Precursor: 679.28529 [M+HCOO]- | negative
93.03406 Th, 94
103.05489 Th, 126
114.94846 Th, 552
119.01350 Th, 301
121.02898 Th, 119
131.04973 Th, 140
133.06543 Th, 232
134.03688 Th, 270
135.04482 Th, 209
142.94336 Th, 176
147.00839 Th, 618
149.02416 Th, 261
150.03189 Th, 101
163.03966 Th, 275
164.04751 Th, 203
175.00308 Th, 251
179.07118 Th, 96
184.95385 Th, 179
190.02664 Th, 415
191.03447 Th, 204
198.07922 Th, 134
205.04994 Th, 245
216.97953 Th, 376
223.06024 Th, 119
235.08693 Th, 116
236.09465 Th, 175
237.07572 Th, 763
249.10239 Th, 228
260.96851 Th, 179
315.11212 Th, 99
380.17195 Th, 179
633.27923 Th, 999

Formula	C35H42N2O9
Precursor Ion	C36H43N2O11-
Fragments	633.27923 C35H41N2O9-, 237.07572 C12H13O5-, 163.03966 C9H7O3-
Diagnostic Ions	163.03966 = coumarate
Rdbe	16
Class	Alkaloids and derivatives / Yohimbine alkaloids
Smiles	COC(=O)C1C2CC3c4[nH]c5cc(OC)ccc5c4CCN3CC2CC(OC(=O)C=Cc2cc(OC)c(OC)c(OC)c2)C1OC
Name	rescinnamine
Instrument	Orbitrap ID-X, MSn scans merged into one pseudo-MS2
Collision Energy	NCE 15/20/40/60 merged
